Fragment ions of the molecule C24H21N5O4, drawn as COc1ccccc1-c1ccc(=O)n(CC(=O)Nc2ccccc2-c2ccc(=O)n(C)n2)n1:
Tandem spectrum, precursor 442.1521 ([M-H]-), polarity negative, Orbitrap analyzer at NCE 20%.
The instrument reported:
115.003 2
172.040 3
173.048 3
187.064 16
188.072 4
215.083 100
240.078 8
442.155 23
